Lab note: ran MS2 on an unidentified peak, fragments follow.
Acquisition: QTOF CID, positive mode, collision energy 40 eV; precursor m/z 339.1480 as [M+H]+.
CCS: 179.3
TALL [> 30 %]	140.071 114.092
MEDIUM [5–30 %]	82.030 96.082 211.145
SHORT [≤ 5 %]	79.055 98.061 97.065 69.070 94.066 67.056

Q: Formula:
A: C17H23ClN2O3
Q: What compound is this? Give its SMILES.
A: CCC(CNC(=O)N1CC2CCC(C1)O2)Oc1ccccc1Cl
